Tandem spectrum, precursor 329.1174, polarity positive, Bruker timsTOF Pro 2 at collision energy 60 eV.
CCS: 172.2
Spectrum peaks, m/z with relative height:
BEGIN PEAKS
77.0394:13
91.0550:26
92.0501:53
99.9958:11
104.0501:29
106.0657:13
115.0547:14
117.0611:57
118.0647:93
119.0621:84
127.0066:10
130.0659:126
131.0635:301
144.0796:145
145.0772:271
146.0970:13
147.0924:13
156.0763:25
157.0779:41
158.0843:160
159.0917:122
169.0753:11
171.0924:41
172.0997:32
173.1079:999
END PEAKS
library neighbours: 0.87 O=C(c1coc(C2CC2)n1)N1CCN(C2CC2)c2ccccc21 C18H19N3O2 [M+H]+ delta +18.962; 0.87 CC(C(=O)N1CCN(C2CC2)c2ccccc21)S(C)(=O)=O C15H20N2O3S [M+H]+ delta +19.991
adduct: [M+H]+
formula: C17H17ClN4O
fragments: 173.1079 C11H13N2+, 159.0917 C10H11N2+, 158.0843 C10H10N2+, 144.0796 C10H10N+, 130.0659 C9H8N+
smiles: Cc1ncc(Cl)c(C(=O)N2CCN(C3CC3)c3ccccc32)n1
name: 1-(5-chloro-2-methylpyrimidine-4-carbonyl)-4-cyclopropyl-1,2,3,4-tetrahydroquinoxaline
